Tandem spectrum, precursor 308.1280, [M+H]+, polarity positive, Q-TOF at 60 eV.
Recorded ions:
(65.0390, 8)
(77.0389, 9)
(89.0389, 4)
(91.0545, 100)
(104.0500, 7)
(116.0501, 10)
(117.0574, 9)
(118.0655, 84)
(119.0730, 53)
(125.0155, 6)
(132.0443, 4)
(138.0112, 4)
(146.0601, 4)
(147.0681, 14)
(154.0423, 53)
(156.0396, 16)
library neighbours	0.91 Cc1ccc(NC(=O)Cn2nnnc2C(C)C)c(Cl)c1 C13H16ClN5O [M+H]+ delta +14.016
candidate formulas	C6H20Cl2FN9 (+1.5 ppm), C7H17F4N7S (+1.6 ppm), C14H18ClN5O (+2.4 ppm), C14H20F3NOS (-3.4 ppm), C15H13N7O (+8.4 ppm); 39 CHNOPSFCl formulas within 10 ppm
formula	C14H18ClN5O
rdbe	8
smiles	Cc1ccc(NC(=O)Cn2nnnc2C(C)(C)C)c(Cl)c1
name	2-(5-tert-butyl-1H-1,2,3,4-tetrazol-1-yl)-N-(2-chloro-4-methylphenyl)acetamide
